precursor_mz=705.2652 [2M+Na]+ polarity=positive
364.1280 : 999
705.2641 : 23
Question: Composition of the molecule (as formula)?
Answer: C18H19N3O4
Question: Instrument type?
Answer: Bruker timsTOF Pro 2
Question: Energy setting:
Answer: 20 eV
Question: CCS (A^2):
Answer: 262.5
